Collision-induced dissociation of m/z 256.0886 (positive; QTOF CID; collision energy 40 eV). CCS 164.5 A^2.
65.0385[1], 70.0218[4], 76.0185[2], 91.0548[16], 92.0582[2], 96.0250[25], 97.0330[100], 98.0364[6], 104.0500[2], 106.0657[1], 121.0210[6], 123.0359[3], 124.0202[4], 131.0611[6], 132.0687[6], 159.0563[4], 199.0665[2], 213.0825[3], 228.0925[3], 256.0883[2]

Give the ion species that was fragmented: [M+H]+. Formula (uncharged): C14H10FN3O. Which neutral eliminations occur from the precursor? CO (carbon monoxide) to 228.0925. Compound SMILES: Cc1ccc(-c2noc(-c3cncc(F)c3)n2)cc1.
